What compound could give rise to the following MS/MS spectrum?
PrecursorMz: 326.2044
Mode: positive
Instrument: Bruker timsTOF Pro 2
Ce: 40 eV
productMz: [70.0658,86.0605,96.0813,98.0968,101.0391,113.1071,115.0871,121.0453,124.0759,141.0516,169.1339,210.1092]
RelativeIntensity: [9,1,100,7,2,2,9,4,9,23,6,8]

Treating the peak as [M+H]+ leaves a neutral of 326.2044 - 1.0073 = 325.1971 Da.
Formula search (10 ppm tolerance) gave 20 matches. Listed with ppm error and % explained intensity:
C12H23N9O2 -1.1 ppm, 75%
C17H25F2N3O +1.7 ppm, 94%
C15H30F2NO2P -3.4 ppm, 76%
C16H27N3O4 -9.3 ppm, 73%
The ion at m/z 115.0871 discriminates the candidates: C17H25F2N3O gives C5H11N2O+, while C15H30F2NO2P offers no subformula.
Since C17H25F2N3O explains more fragment intensity than any rival, it was chosen (+1.7 ppm, RDBE 6).
Identify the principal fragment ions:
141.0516 C8H7F2+, loss of C9H19N3O
124.0759 C7H10NO+, loss of C10H16F2N2
115.0871 C5H11N2O+, loss of C12H15F2N
96.0813 C6H10N+, loss of C11H16F2N2O
70.0658 C4H8N+, loss of C13H18F2N2O
Identified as CC(NC1CCN(CC(=O)N(C)C)CC1)c1cc(F)cc(F)c1 (molecular formula C17H25F2N3O).
